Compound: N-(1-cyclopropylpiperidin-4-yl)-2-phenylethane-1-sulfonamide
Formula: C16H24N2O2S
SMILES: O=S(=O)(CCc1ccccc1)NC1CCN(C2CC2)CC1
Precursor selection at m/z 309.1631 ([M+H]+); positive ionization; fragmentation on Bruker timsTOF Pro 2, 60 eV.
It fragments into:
70.066[110] <C4H8N+>;
77.039[499] <C6H5+>;
79.055[451] <C6H7+>;
79.060[72];
80.050[221] <C5H6N+>;
81.059[29] <C5H7N+>;
81.071[69] <C6H9+>;
82.067[472] <C5H8N+>;
84.082[539] <C5H10N+>;
91.053[36];
94.066[345] <C6H8N+>;
95.086[66] <C7H11+>;
96.081[999] <C6H10N+>;
103.056[386] <C8H7+>;
105.071[933] <C8H9+>;
108.082[160] <C7H10N+>;
109.090[136] <C7H11N+>;
111.093[156] <C6H11N2+>;
122.097[297] <C8H12N+>;
124.113[575] <C8H14N+>
Collision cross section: 167.6
